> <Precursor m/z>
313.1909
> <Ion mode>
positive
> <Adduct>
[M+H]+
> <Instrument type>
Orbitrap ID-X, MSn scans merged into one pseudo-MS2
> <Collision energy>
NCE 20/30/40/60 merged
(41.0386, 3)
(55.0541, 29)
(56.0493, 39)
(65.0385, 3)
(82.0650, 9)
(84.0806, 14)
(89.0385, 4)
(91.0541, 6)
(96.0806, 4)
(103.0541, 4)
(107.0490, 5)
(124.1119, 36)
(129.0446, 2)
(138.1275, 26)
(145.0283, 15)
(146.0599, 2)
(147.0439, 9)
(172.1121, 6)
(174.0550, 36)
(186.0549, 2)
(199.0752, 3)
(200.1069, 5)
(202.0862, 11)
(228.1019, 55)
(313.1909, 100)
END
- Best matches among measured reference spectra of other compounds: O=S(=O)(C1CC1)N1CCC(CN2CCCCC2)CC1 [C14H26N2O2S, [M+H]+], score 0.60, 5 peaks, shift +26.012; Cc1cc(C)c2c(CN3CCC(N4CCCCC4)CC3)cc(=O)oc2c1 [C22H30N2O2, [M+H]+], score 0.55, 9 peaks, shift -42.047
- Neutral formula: C19H24N2O2
- Major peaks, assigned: 228.1019 C14H14NO2+; 174.0550 C10H8NO2+; 145.0283 C9H5O2+; 138.1275 C9H16N+; 124.1119 C8H14N+; 84.0806 C5H10N+; 56.0493 C3H6N+; 55.0541 C4H7+
- What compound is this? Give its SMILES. O=c1cc(N2CCC(N3CCCCC3)CC2)c2ccccc2o1
- Name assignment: 4-(1',4-bipiperidin-1-yl)-2H-chromen-2-one
